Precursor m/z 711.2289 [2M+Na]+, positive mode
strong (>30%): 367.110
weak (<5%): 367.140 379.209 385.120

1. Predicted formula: C18H20N2O3S
2. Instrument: Bruker timsTOF Pro 2
3. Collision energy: 20/40/60 eV combined
4. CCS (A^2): 265.4
